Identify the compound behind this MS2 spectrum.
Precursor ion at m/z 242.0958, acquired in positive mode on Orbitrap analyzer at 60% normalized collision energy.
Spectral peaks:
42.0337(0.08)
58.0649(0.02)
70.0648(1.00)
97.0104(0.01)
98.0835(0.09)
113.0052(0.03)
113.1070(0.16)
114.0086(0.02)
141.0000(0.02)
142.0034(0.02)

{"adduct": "[M+H]+", "formula": "C10H15N3O2S", "groups": "carboxylic acid; tertiary amine; piperazine; thiazole", "smiles": "CN1CCN(Cc2nc(C(=O)O)cs2)CC1"}
